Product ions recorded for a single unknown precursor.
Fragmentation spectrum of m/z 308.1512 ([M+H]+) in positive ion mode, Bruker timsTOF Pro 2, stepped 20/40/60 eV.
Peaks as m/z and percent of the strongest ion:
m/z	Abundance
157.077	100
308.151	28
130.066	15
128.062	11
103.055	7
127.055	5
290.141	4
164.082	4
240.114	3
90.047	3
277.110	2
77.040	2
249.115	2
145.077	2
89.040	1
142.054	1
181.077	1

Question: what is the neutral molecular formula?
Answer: C17H17N5O
Question: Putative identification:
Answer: N-methyl-6-({[4-(1H-pyrazol-1-yl)phenyl]methyl}amino)pyridine-2-carboxamide
Question: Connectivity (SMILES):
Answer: CNC(=O)c1cccc(NCc2ccc(-n3cccn3)cc2)n1
